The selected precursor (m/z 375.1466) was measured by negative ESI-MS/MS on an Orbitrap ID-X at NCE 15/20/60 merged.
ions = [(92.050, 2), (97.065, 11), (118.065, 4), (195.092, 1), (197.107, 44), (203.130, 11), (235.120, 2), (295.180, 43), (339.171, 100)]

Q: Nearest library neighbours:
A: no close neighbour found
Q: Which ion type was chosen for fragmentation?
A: [M+Cl]-
Q: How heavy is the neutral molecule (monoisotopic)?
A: 340.1787
Q: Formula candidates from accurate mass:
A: C15H25ClN6O (-1.9 ppm), C18H23F3N2O (+2.8 ppm), C18H26F2N2S (-3.8 ppm), C12H25FN4O6 (+4.1 ppm), C20H24N2O3 (-4.4 ppm); 22 CHNOPSFCl formulas within 5 ppm
Q: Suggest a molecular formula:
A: C20H24N2O3
Q: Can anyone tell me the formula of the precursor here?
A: C20H24ClN2O3-
Q: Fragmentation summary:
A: 339.171 C20H23N2O3-, 295.180 C19H23N2O-, 118.065 C8H8N-, 97.065 C6H9O-
Q: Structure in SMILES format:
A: CC(C)(CC(=O)O)CC(=O)Nc1cccc(CCc2ccncc2)c1
